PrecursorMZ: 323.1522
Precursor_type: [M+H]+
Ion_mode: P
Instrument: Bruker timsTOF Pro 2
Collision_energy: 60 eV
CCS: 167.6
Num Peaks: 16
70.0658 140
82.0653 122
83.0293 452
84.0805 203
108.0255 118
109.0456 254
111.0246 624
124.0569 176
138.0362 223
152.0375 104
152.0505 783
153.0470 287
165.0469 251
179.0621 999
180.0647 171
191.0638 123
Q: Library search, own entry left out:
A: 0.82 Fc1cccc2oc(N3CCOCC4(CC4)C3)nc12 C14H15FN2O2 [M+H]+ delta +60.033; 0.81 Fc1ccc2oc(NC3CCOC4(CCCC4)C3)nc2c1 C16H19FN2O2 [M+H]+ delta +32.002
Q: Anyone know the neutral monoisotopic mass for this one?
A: 322.1441
Q: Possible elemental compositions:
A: C10H22F4N4OS (-0.4 ppm), C15H19FN4O3 (+2.5 ppm), C11H18N10S (+3.9 ppm), C10H20ClFN8O (+5.2 ppm), C10H22N6O4S (+8.1 ppm); 37 CHNOPSFCl formulas within 10 ppm
Q: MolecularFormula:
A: C15H19FN4O3
Q: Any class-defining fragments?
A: 109.0456 = fluorobenzyl
Q: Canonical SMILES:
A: CN(CC(N)=O)CC1CN(c2nc3cc(F)ccc3o2)CCO1
